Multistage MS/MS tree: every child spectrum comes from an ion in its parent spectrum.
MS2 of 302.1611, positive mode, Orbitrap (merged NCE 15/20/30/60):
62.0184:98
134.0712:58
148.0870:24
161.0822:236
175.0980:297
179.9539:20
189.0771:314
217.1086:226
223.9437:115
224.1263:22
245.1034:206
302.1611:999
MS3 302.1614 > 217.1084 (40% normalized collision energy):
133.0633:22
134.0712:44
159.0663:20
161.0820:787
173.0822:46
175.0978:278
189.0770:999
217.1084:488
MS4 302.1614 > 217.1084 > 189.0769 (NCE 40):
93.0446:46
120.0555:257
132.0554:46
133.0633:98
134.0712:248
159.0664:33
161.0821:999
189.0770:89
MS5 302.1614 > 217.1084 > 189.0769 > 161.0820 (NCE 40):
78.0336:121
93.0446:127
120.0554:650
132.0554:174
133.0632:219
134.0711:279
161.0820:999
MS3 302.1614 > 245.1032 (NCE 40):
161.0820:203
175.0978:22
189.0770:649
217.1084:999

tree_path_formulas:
C15H20N5O2+ -(C4H7NO)-> C11H13N4O+ -(C2H4)-> C9H9N4O+ -(CO)-> C8H9N4+
C15H20N5O2+ -(C3H7N)-> C12H13N4O2+
ADDUCT	[M+H]+
FORMULA	C15H19N5O2
NAME	N-cyclopropyl-4-{3-methyl-3H-imidazo[4,5-b]pyridin-2-yl}morpholine-2-carboxamide
SMILES	Cn1c(N2CCOC(C(=O)NC3CC3)C2)nc2cccnc21
